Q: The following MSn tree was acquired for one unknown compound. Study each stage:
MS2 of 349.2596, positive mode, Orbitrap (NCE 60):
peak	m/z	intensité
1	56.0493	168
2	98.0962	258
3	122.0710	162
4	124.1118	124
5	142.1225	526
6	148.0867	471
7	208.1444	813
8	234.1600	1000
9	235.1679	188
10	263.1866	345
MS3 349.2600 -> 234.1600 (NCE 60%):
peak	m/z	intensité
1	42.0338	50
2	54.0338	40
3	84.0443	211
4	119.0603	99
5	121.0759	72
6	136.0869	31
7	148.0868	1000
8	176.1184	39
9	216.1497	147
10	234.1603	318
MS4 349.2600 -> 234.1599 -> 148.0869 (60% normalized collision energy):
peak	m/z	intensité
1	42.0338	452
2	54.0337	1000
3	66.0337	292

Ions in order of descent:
C19H33N4O2+ -(C6H13NO)-> C13H20N3O+ -(C5H10O)-> C8H10N3+
ADDUCT: [M+H]+
FORMULA: C19H32N4O2
SMILES: Cc1cc(N2CCC(C)(O)CC2)nc(C(C)N2CCC(C)(O)CC2)n1
